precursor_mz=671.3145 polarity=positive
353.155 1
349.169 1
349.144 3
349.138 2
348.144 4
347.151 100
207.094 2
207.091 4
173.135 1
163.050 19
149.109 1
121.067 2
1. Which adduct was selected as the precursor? [2M+Na]+
2. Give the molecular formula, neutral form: C15H24N4O2S
3. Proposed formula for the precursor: C30H48N8NaO4S2+
4. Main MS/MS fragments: 347.151 C15H24N4NaO2S+
5. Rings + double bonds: 6
6. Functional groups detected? amide; urea; thiazole
7. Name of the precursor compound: 2-({[1-(4-tert-butyl-1,3-thiazol-2-yl)ethyl]carbamoyl}amino)-N-cyclopropylacetamide
8. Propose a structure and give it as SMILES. s1cc(C(C)(C)C)nc1C(C)NC(=O)NCC(=O)NC1CC1
9. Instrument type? Bruker timsTOF Pro 2
10. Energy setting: stepped 20/40/60 eV
11. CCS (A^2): 257.3
